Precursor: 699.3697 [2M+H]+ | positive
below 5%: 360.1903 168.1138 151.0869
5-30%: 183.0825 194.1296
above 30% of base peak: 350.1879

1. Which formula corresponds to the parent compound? C18H24FN3O3
2. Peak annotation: 350.1879 C18H25FN3O3+
3. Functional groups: amide, methoxy, benzene ring, pyrazole, aryl fluoride
4. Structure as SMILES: COc1cc(F)c(C(C)NC(=O)c2cnn(C(C)(C)C)c2)cc1OC
5. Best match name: 1-tert-butyl-N-[1-(2-fluoro-4,5-dimethoxyphenyl)ethyl]-1H-pyrazole-4-carboxamide
6. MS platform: Bruker timsTOF Pro 2
7. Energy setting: 20 eV
8. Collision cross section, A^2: 267.4
